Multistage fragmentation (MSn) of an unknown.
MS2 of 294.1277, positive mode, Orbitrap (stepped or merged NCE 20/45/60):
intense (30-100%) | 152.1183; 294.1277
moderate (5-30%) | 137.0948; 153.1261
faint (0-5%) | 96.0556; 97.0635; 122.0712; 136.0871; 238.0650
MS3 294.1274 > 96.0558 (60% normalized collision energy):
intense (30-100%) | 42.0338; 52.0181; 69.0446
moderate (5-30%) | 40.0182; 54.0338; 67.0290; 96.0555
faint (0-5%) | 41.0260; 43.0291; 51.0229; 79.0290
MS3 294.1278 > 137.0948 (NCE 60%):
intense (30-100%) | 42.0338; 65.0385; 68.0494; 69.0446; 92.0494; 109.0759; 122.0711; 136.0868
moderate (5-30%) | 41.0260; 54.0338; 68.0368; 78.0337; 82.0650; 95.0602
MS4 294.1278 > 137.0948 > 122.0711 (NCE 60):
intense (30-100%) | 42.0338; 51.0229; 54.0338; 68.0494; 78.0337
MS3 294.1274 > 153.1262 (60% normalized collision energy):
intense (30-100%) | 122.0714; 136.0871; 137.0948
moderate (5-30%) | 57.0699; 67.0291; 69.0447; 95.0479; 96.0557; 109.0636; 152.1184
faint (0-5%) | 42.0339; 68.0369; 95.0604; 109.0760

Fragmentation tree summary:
C14H20N3O2S+ -(C10H14O2S)-> C4H6N3+
C14H20N3O2S+ -(C7H9O2S)-> C7H11N3+ -(CH3)-> C6H8N3+
C14H20N3O2S+ -(C6H5O2S)-> C8H15N3+
{"adduct": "[M+H]+", "formula": "C14H19N3O2S", "smiles": "Cn1nc(C(C)(C)C)cc1NS(=O)(=O)c1ccccc1"}
